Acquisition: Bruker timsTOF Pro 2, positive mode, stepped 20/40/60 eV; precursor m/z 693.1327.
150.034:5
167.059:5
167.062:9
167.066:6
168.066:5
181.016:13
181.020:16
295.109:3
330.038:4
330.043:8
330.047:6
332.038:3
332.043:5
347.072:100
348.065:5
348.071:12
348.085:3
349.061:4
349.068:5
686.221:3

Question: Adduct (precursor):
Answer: [2M+H]+
Question: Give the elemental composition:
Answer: C16H12ClFN4O2
Question: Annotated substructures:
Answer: amide, aniline nitrogen, benzene ring, aryl fluoride, aryl chloride
Question: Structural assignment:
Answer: NC(=O)c1ccc(NCc2nnc(-c3cccc(Cl)c3)o2)cc1F
